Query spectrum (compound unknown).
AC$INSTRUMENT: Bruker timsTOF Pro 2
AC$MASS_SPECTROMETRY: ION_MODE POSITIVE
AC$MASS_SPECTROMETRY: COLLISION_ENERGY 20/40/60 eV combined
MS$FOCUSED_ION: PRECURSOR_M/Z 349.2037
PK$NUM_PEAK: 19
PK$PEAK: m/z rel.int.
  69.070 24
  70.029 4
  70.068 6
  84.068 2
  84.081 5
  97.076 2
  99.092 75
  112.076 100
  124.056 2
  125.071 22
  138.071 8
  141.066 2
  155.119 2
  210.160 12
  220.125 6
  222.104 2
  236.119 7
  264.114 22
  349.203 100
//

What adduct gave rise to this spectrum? [M+H]+. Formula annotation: C18H25FN4O2. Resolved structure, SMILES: O=C(CN1CCN(C(=O)N2CCCCC2)CC1)Nc1ccc(F)cc1.
